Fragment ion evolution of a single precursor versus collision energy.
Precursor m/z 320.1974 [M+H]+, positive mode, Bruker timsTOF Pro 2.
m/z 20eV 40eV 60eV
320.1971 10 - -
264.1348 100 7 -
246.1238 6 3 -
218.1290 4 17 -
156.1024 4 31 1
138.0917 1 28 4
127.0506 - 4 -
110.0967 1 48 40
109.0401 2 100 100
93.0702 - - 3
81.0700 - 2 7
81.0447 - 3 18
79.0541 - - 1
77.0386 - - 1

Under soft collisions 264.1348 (C13H18N3O3+) leads; under hard collisions 109.0401 (C5H5N2O+) leads.
Provide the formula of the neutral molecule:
C17H25N3O3
What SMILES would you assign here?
C(C)(C)(C)OC(=O)C12CCCC1CN(C(=O)c1c[nH]c(C)n1)C2
